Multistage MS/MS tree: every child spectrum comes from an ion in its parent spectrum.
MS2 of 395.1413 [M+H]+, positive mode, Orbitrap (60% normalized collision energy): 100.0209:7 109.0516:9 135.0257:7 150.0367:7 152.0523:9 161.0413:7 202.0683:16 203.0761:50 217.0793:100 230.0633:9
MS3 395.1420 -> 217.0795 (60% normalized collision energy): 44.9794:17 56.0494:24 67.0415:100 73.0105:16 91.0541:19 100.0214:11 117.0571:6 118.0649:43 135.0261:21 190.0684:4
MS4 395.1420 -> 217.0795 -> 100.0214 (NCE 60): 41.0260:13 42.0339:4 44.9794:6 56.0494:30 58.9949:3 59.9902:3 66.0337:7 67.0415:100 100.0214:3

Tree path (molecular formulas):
C22H23N2O3S+ -(C10H10O3)-> C12H13N2S+ -(C8H7N)-> C4H6NS+
Elemental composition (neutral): C22H22N2O3S. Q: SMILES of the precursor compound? CC(=O)c1ccc(OCC(=O)NCc2sc(-c3ccccc3C)nc2C)cc1.
